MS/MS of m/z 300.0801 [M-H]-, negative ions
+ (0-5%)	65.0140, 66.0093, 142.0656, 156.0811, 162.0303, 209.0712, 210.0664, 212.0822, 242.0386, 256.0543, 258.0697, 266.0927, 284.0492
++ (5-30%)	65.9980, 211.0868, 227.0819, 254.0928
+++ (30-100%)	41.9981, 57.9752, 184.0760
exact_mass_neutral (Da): 301.0885. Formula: C15H15N3O2S. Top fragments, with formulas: 284.0492 C14H10N3O2S-, 254.0928 C14H12N3O2-, 242.0386 C12H8N3OS-, 211.0868 C13H11N2O-, 41.9981 CNO-. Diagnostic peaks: 41.9981 = cyanate. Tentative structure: CSc1nc(=O)c2c([nH]1)NC(=O)CC2c1ccc(C)cc1. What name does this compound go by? 5-(4-methylphenyl)-2-(methylsulfanyl)-3H,4H,5H,6H,7H,8H-pyrido[2,3-d]pyrimidine-4,7-dione. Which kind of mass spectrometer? Orbitrap ID-X. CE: NCE 60%.
